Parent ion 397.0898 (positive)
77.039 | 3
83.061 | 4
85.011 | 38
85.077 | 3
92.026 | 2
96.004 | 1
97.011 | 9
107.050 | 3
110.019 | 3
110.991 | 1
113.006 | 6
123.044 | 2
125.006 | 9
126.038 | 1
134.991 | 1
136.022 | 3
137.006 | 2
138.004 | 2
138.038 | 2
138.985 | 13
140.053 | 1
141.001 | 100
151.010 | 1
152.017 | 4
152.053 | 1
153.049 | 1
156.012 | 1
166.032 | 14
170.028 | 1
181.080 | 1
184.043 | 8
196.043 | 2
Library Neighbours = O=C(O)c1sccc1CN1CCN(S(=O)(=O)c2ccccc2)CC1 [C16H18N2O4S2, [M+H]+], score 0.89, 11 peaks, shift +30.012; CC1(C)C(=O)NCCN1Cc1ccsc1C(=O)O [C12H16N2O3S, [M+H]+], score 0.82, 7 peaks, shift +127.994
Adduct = [M+H]+
Formula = C17H20N2O5S2
Fragments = 166.032 C8H8NOS+, 141.001 C6H5O2S+, 85.011 C4H5S+
Smiles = COc1ccc(S(=O)(=O)N2CCN(Cc3ccsc3C(=O)O)CC2)cc1
Instrument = Bruker timsTOF Pro 2
Collision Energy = 60 eV
Ccs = 192.1
